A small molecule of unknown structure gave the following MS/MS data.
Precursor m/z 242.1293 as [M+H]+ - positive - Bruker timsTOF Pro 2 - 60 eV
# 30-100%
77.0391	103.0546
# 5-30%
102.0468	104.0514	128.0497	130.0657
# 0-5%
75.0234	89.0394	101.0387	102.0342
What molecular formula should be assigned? C14H15N3O
What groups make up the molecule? secondary amine, nitrile, benzene ring
Propose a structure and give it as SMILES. Cc1cc(CNCc2ccc(C#N)c(C)c2)no1
Known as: 2-methyl-4-({[(5-methyl-1,2-oxazol-3-yl)methyl]amino}methyl)benzonitrile
